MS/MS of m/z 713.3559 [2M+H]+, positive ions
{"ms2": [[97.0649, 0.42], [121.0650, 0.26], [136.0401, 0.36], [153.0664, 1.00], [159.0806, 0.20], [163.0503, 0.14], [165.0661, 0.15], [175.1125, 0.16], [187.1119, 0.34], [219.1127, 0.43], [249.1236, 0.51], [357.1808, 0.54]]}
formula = C20H24N2O4
precursor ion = C40H49N4O8+
smiles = COc1ccccc1C1(CNC(=O)c2ccn(C)c(=O)c2)CCOCC1
instrument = Bruker timsTOF Pro 2
collision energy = 60 eV
ccs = 266.9
